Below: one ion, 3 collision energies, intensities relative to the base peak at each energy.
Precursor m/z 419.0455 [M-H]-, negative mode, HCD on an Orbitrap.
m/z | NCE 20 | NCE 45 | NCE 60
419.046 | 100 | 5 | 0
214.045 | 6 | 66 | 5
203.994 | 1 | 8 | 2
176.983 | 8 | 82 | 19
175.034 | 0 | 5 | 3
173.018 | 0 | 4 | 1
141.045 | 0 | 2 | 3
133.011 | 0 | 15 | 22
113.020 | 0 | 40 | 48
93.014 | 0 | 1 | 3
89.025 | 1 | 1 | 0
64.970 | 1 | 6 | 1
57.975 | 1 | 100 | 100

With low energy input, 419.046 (C18H13F2N4O2S2-) is the prominent product ion; with high energy input, 57.975 (CNS-) is.
Q: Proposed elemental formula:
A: C18H14F2N4O2S2
Q: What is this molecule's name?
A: 3,5-DIFLUORO-N-({2-METHYL-6-PHENYLIMIDAZO[2,1-B][1,3,4]THIADIAZOL-5-YL}METHYL)BENZENE-1-SULFONAMIDE
Q: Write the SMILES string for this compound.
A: Cc1nn2c(CNS(=O)(=O)c3cc(F)cc(F)c3)c(-c3ccccc3)nc2s1
